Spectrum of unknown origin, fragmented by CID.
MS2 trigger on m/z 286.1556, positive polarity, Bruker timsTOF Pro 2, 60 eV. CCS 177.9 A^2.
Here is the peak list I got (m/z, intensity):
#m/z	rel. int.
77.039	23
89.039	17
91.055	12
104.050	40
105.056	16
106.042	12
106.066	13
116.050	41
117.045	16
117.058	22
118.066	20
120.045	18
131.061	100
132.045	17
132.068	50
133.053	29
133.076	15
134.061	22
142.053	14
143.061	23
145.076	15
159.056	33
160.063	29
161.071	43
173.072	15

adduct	[M+H]+
neutral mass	285.1477
precursor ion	C16H20N3O2+
fragments	161.071 C9H9N2O+; 160.063 C9H8N2O+; 159.056 C9H7N2O+; 133.053 C8H7NO+; 131.061 C8H7N2+; 116.050 C8H6N+; 104.050 C7H6N+; 77.039 C6H5+
diagnostic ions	77.039 = phenyl
formula	C16H19N3O2
rdbe	9
groups	amide; benzene ring; pyrazole
smiles	O=C(COc1ccc(-n2cccn2)cc1)NCC1CCC1
